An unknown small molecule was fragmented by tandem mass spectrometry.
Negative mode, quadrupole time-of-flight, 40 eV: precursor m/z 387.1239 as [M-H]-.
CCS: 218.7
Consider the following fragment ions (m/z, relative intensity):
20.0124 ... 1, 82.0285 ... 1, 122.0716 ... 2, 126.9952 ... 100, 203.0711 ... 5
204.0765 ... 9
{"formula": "C19H21ClN4O3", "groups": "amide, lactam, benzene ring, pyrimidine, aryl chloride", "smiles": "CCc1ncc(NC(=O)C2CC(=O)N(CCOc3ccccc3Cl)C2)cn1"}
